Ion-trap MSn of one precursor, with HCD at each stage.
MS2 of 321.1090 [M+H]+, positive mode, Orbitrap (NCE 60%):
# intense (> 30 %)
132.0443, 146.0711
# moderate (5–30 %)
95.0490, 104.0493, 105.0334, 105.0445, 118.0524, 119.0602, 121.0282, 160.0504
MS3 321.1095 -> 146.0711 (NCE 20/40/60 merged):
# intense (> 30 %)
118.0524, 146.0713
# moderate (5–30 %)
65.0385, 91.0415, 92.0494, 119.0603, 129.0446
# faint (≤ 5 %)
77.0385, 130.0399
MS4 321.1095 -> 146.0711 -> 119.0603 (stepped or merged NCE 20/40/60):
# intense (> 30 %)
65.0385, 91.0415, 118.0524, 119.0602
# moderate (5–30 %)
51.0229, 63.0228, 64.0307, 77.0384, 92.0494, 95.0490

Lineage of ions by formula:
C16H13N6O2+ -(C8H5N3O2)-> C8H8N3+ -(CHN)-> C7H7N2+
Empirical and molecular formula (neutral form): C16H12N6O2
SMILES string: O=C(Cn1nnc2ccccc2c1=O)Nc1nc2ccccc2[nH]1
